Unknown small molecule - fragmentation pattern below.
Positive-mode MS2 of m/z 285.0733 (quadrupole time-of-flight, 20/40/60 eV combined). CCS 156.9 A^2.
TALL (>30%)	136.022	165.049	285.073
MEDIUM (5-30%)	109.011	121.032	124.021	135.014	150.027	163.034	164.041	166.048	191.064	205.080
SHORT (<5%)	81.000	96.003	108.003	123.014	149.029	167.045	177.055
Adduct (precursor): [M+H]+. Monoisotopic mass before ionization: 284.0653. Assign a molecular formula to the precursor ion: C12H17N2O2S2+. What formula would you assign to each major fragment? 165.049 C8H9N2S+; 164.041 C8H8N2S+; 136.022 C7H6NS+. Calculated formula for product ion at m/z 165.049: C8H9N2S+. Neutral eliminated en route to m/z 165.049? C4H8O2S. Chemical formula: C12H16N2O2S2. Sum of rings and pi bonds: 6. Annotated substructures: aniline nitrogen; benzene ring; thiazole. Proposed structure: N(C)(c1nc2ccccc2s1)C(C)CS(C)(=O)=O.
